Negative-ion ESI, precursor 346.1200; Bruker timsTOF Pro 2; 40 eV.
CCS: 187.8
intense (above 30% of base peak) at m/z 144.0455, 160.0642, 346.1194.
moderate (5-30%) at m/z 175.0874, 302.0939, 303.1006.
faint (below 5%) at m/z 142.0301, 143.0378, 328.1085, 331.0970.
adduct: [M-H]-
neutral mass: 347.1270
precursor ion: C20H16N3O3-
fragments: 328.1085 C20H14N3O2-; 302.0939 C18H12N3O2-; 175.0874 C10H11N2O-; 160.0642 C9H8N2O-; 144.0455 C9H6NO-; 143.0378 C9H5NO-
neutral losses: H2O (water) to 328.1085
formula: C20H17N3O3
rdbe: 14
groups: amide; lactam; benzene ring; pyridine
smiles: CN1C(=O)CCc2cc(NC(=O)c3c[nH]c4ccccc4c3=O)ccc21
